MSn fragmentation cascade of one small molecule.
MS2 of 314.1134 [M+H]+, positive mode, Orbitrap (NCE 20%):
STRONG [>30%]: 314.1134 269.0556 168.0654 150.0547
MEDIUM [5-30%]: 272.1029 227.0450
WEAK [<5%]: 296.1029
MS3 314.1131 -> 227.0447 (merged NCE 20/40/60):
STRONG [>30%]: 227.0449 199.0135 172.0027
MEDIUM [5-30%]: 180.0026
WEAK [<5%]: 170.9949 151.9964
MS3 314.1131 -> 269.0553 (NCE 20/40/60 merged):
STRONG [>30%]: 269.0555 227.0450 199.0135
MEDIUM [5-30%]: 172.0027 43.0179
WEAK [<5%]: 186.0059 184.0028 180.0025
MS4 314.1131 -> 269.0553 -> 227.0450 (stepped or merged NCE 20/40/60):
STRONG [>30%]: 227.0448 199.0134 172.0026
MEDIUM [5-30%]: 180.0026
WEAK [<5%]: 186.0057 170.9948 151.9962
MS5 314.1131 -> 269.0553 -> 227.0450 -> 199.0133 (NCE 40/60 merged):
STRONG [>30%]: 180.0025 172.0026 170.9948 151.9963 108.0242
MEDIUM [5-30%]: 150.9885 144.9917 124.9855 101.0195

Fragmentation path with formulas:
C16H16N3O4+ -(C2H7N)-> C14H9N2O4+ -(C2H2O)-> C12H7N2O3+ -(C2H4)-> C10H3N2O3+
Question: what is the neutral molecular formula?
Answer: C16H15N3O4
Question: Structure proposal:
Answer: Cc1cc(C)c(C(=O)Nc2ccc3c(c2)NC(=O)CO3)c(=O)[nH]1
